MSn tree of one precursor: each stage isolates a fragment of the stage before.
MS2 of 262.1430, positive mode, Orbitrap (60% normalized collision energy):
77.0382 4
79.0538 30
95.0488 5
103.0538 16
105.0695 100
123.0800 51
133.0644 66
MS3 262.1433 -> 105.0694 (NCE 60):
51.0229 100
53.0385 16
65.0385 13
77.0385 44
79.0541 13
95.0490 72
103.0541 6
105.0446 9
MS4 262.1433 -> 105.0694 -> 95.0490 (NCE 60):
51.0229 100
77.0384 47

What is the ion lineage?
C15H20NO3+ -(C7H11NO3)-> C8H9+
Q: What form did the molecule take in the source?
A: [M+H]+
Q: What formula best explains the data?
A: C15H19NO3
Q: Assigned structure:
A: Cc1cc(C)cc(C(=O)N2CCCC(C(=O)O)C2)c1
